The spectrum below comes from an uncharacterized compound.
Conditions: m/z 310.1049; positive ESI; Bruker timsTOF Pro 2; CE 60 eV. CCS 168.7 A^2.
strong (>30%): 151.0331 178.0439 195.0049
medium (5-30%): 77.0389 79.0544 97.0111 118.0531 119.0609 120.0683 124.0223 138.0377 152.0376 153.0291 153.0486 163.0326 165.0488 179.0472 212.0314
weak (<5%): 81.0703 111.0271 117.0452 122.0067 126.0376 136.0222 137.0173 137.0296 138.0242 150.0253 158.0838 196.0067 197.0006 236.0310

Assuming [M+H]+, what neutral mass results? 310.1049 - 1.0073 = 309.0976 Da.
Searched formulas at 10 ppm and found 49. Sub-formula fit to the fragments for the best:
C14H19N3OS2 +2.2 ppm, 92%
C12H21FNO3PS +4.0 ppm, 94%
C11H17F2N3O3S +5.7 ppm, 86%
C16H20ClNOS +7.2 ppm, 86%
C15H20NO2PS +7.7 ppm, 91%
Tie-break: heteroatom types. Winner C14H19N3OS2 (+2.2 ppm, RDBE 7); runner-up C12H21FNO3PS needs more element kinds.
Interpreting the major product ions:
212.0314 C8H10N3S2+, loss of C6H10O
195.0049 C8H7N2S2+, loss of C6H13NO
178.0439 C8H8N3S+, loss of C6H12OS
165.0488 C8H9N2S+, loss of C6H11NOS
79.0544 C6H7+, loss of C8H13N3OS2
Cleavage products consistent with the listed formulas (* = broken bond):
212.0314 *Sc1nc(N)c2c(C)c(C)sc2n1
195.0049 *Sc1nc(*)c2c(C)c(C)sc2n1
178.0439 *c1nc(N)c2c(C)c(C)sc2n1
165.0488 *c1nc(*)c2c(C)c(C)sc2n1
The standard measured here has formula C14H19N3OS2 and structure c12c(N)nc(SCC3CCCCO3)nc1sc(C)c2C.
